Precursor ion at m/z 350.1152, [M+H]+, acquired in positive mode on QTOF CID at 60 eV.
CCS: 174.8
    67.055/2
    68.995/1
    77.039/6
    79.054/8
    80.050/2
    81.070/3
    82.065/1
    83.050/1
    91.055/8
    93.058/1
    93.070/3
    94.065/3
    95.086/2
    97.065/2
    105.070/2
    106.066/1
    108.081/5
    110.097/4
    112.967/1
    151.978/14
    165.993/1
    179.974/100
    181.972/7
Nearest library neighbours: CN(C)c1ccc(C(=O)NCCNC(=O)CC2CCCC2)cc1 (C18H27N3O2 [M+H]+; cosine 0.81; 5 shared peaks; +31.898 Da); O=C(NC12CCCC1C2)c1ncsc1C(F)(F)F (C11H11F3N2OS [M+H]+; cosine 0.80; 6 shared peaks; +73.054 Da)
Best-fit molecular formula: C14H18F3N3O2S
Interpreted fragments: 179.974 C5HF3NOS+, 151.978 C4HF3NS+, 110.097 C7H12N+, 108.081 C7H10N+, 91.055 C7H7+, 81.070 C6H9+, 79.054 C6H7+, 77.039 C6H5+
Substructure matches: amide; primary amine; pyrrolidine; thiazole; trifluoromethyl
Write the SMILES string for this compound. C1CC2(CCO1)CN(C(=O)c1csc(C(F)(F)F)n1)CC2CN
Identified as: 1-{2-[2-(trifluoromethyl)-1,3-thiazole-4-carbonyl]-8-oxa-2-azaspiro[4.5]decan-4-yl}methanamine
